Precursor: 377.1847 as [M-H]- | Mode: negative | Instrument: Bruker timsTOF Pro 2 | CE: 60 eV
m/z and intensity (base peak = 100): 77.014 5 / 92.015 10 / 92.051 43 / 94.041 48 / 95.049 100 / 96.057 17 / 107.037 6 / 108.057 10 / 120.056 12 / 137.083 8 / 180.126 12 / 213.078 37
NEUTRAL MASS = 378.1917
PRECURSOR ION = C19H21N8O-
FRAGMENTS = 213.078 C11H9N4O-, 94.041 C4H4N3-, 92.051 C6H6N-
FORMULA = C19H22N8O
RDBE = 13
GROUPS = amide; tertiary amine; aniline nitrogen; benzene ring; piperazine
SMILES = c1cc(N2CCN(Cc3n[nH]c(C)n3)CC2)nnc1C(=O)Nc1ccccc1
